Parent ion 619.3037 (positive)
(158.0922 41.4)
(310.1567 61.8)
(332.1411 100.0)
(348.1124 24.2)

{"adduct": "[2M+H]+", "formula": "C15H20FN3O3", "rdbe": "7", "groups": "amide; methoxy; urea; benzene ring; pyrrolidine; aryl fluoride", "smiles": "COc1ccc(C(C)NC(=O)N2CCC(C(N)=O)C2)cc1F", "instrument": "Bruker timsTOF Pro 2", "collision_energy": "20 eV", "ccs": "227.6"}
